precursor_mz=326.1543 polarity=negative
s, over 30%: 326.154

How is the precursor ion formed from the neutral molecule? [M-H]-
Q: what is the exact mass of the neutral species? 327.1617
Candidate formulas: C15H25N3O3S (-0.3 ppm), C13H19F2N7O (-1.0 ppm), C23H21NO (-2.3 ppm), C12H26FN3O4S (-3.8 ppm); 17 CHNOPSFCl formulas within 5 ppm
Q: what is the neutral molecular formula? C15H25N3O3S
Give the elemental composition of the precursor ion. C15H24N3O3S-
Which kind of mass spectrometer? Orbitrap ID-X
Which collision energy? NCE 20%
